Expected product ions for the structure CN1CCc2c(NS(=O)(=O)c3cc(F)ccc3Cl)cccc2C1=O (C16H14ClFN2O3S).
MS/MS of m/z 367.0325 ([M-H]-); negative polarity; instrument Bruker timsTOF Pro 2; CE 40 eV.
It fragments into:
INTENSE [30-100%] | 192.9532 [C6H3ClFO2S-]; 128.9909 [C6H3ClF-]
MODERATE [5-30%] | 367.0328 [C16H13ClFN2O3S-]; 303.0702; 267.0940; 252.0704; 237.0465; 175.0876 [C10H11N2O-]; 173.0716 [C10H9N2O-]
FAINT [0-5%] | 265.0793; 251.0636; 144.9859
